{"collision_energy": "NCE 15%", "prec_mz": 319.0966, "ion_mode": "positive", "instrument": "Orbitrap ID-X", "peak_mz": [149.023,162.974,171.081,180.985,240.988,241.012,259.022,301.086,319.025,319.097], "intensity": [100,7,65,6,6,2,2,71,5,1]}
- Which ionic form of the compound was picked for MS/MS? [M+H]+
- What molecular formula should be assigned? C20H14O4
- Give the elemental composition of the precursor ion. C20H15O4+
- Compound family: Benzene and substituted derivatives / Benzophenones
- SMILES: O=C(O)c1ccccc1C(=O)c1ccc(O)c(-c2ccccc2)c1
- Can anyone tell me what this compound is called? Fendizoic acid
